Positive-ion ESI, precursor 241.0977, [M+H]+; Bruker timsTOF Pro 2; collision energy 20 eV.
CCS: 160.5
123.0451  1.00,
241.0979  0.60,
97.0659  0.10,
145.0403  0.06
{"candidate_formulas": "C6H14ClFN6O (+1.1 ppm), C14H12N2O2 (+2.3 ppm), C13H17ClO2 (-5.3 ppm), C9H18FO4P (-9.4 ppm); 16 CHNOPSFCl formulas within 10 ppm", "formula": "C14H12N2O2", "smiles": "CCc1ccc(C(=O)Nc2ccc(C#N)cc2)o1", "name": "N-(4-cyanophenyl)-5-ethylfuran-2-carboxamide"}
